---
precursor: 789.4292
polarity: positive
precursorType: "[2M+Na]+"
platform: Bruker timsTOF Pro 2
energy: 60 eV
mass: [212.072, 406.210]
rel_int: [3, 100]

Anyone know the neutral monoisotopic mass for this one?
383.2209
Based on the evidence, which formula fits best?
C22H29N3O3
Top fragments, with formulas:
406.210 C22H29N3NaO3+
Anyone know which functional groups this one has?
ester, amide, benzene ring, pyrazole
Connectivity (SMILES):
CCOC(=O)C(NC(=O)C1CCCC1)c1c(C)nn(Cc2ccccc2)c1C
